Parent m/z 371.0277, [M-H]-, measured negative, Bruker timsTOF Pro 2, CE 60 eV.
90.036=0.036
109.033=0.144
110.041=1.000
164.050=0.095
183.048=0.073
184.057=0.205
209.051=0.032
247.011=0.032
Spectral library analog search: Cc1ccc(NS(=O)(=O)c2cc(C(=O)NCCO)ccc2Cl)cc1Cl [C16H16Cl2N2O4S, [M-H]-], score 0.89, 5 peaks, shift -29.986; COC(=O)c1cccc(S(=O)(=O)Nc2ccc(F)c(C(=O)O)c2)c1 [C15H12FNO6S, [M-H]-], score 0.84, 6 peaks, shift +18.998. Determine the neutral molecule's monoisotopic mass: 372.0347. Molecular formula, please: C15H14ClFN2O4S. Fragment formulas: 110.041 C6H5FN-. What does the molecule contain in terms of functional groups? amide; alcohol; aniline nitrogen; sulfonamide; benzene ring; aryl fluoride; aryl chloride. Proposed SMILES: O=C(NCCO)c1ccc(Cl)c(S(=O)(=O)Nc2ccc(F)cc2)c1.
